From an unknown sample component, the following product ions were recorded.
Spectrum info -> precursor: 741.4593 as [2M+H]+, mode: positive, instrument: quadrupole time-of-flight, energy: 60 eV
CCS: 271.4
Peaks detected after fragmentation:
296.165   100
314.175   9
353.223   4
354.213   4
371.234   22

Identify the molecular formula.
C22H30N2O3
Predicted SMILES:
CC(O)CNC(=O)c1ccc(CNC(=O)C23CC4CC(CC(C4)C2)C3)cc1
